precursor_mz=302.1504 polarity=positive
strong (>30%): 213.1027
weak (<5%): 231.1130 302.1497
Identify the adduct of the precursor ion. [M+H]+. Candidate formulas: C9H19N9OS (-0.7 ppm), C16H19N3O3 (+1.6 ppm), C8H23N5O5S (+3.8 ppm), C10H20N7O2P (+5.0 ppm); 31 CHNOPSFCl formulas within 10 ppm. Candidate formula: C16H19N3O3. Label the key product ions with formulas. 213.1027 C13H13N2O+. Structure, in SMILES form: NC(=O)C(C)OC(=O)c1cc(C)n(-c2cc(C)cc(C)c2)n1. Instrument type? Bruker timsTOF Pro 2. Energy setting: 20 eV. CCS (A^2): 174.6.
